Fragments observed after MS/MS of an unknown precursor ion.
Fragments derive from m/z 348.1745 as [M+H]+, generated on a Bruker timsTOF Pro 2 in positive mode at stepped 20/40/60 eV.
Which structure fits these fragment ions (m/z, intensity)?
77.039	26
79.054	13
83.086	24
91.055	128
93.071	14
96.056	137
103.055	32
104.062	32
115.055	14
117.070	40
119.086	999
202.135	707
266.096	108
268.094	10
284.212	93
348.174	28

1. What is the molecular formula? C18H25N3O2S
2. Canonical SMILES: Cc1cc(C)cc(CS(=O)(=O)c2nnc(C)n2C2CCCCC2)c1
